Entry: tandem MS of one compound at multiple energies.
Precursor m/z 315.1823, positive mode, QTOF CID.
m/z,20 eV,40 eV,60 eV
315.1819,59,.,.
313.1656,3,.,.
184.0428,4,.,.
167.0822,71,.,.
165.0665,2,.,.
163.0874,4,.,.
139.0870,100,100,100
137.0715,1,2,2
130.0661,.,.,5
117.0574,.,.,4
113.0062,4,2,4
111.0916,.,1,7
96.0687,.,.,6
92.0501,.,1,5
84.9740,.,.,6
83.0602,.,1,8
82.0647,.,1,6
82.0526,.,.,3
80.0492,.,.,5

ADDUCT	[M+H]+
FRAGMENTS	167.0822 C8H11N2O2+; 139.0870 C7H11N2O+
FORMULA	C17H22N4O2
SMILES	O=C1N(CC(=O)N2CCCC2c2cccnc2)CCN1C1CC1
